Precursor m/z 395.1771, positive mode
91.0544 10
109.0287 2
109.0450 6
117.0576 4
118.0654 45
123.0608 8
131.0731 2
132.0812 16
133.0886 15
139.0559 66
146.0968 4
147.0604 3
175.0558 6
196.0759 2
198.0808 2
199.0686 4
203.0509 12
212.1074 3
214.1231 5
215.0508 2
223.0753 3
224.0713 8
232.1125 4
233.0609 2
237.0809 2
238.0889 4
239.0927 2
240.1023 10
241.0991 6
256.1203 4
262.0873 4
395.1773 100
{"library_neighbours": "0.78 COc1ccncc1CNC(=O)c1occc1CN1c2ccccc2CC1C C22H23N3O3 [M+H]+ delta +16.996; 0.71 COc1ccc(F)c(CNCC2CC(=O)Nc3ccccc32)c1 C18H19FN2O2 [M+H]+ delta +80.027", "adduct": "[M+H]+", "formula": "C23H23FN2O3", "fragments": "203.0509 C12H8FO2+; 139.0559 C8H8FO+; 133.0886 C9H11N+; 132.0812 C9H10N+; 118.0654 C8H8N+", "groups": "amide; alcohol; aniline nitrogen; benzene ring; furan; aryl fluoride", "smiles": "CC1Cc2ccccc2N1Cc1ccoc1C(=O)NCc1ccc(F)c(CO)c1", "instrument": "Bruker timsTOF Pro 2", "collision_energy": "20/40/60 eV combined", "ccs": "193.9"}
